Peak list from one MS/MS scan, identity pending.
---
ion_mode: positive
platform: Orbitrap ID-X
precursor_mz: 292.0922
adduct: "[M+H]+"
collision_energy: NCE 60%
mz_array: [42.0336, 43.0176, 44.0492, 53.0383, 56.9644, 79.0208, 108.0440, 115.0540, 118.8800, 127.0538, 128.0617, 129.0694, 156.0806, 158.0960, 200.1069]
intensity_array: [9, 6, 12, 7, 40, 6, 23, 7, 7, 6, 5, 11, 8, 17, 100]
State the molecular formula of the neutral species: C13H13N3O5. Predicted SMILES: C(C)(=O)N1CC2CC(C1)c1cc([N+](=O)[O-])c([N+](=O)[O-])cc12.
